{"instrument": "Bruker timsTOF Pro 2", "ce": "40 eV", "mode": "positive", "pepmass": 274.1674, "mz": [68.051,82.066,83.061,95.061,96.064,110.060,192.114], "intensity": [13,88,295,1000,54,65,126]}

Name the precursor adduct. [M+H]+. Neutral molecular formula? C14H19N5O. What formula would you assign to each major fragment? 192.114 C10H14N3O+; 95.061 C5H7N2+; 83.061 C4H7N2+; 82.066 C5H8N+. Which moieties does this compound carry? tertiary amine, pyrrolidine, imidazole. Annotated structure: C(c1cncn1C)N1CCC(c2nc(C3CC3)no2)C1.
